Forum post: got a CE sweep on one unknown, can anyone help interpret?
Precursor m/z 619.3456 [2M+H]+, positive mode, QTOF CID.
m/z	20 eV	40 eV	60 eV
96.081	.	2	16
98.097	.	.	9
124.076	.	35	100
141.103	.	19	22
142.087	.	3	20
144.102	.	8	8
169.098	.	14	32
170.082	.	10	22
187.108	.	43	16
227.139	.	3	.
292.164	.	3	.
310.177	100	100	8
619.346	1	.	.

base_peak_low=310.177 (C15H24N3O4+); base_peak_high=124.076 (C7H10NO+)
{"formula": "C15H23N3O4", "name": "1-[(1-cyclopropyl-5-oxopyrrolidin-3-yl)carbamoyl]-5-methylpiperidine-3-carboxylic acid", "smiles": "CC1CC(C(=O)O)CN(C(=O)NC2CC(=O)N(C3CC3)C2)C1"}
